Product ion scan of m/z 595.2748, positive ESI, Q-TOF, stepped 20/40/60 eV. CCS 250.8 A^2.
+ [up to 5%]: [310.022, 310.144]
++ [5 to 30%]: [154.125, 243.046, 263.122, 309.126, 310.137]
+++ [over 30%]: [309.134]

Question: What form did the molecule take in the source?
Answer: [2M+Na]+
Question: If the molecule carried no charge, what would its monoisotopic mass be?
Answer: 286.1430
Question: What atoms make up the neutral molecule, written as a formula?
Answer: C15H18N4O2
Question: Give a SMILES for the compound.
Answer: c1(-n2cc(CO)nn2)ccc(NC(=O)C2CC2(C)C)cc1
